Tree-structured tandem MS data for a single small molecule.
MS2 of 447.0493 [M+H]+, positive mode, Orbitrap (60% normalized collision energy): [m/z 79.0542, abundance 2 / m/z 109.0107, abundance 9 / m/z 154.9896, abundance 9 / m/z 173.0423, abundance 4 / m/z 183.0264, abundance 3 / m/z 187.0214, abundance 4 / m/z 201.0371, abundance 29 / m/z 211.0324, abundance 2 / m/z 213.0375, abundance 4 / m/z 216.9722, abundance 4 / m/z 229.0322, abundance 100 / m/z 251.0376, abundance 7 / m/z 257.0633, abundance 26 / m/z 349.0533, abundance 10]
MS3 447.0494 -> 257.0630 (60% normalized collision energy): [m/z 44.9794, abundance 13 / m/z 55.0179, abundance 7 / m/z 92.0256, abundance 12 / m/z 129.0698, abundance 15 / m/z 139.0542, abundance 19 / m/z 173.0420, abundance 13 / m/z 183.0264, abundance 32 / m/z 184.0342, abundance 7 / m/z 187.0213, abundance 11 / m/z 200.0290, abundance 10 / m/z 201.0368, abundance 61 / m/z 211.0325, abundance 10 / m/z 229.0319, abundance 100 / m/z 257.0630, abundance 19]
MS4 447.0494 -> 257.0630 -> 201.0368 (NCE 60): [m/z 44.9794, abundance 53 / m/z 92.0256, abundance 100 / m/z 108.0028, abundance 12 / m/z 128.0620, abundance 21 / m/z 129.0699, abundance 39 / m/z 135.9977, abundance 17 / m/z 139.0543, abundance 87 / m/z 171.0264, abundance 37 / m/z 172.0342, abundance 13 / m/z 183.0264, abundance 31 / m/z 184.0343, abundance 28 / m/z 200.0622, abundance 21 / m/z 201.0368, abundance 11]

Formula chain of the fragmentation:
C22H20ClO4S2+ -(C7H7ClO2S)-> C15H13O2S+ -(C3H4O)-> C12H9OS+
Formula: C22H19ClO4S2
Name: Benzobicyclon
Smiles: O=C(C1=C(Sc2ccccc2)C2CCC(C2)C1=O)c1ccc(S(C)(=O)=O)cc1Cl
